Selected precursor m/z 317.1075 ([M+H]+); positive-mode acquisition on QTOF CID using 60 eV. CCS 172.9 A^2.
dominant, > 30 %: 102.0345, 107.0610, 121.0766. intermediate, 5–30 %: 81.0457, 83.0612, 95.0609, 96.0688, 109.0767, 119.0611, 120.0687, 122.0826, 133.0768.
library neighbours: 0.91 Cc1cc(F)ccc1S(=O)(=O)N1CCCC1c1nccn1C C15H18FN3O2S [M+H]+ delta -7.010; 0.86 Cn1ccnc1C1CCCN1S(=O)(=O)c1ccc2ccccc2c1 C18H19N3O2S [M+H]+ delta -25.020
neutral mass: 316.0994
formula: C15H16N4O2S
fragments: 121.0766 C7H9N2+, 109.0767 C6H9N2+, 107.0610 C6H7N2+, 102.0345 C7H4N+, 81.0457 C4H5N2+
smiles: Cn1ccnc1C1CCCN1S(=O)(=O)c1cccc(C#N)c1
